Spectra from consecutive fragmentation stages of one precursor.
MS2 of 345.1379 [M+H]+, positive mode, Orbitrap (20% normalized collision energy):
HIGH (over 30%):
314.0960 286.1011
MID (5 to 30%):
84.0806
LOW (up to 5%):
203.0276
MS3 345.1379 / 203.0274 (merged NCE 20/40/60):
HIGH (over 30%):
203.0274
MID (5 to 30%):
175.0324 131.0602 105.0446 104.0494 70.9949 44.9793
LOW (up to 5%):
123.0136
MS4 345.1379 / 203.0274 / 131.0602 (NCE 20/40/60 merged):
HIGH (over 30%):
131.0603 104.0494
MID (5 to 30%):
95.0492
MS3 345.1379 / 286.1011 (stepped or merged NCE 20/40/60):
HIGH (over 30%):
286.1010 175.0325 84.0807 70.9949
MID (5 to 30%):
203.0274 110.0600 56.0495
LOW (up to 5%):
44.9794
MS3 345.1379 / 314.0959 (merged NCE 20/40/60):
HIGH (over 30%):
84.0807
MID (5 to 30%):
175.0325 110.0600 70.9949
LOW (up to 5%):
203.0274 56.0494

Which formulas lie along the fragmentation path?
C17H21N4O2S+, minus C7H14N2O gives C10H7N2OS+, minus C2OS gives C8H7N2+
C17H21N4O2S+, minus C2H5NO gives C15H16N3OS+
C17H21N4O2S+, minus CH5N gives C16H16N3O2S+
{"formula": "C17H20N4O2S", "smiles": "CNC(=O)C1CCCCN1C(=O)Cc1csc(-c2cccnc2)n1"}
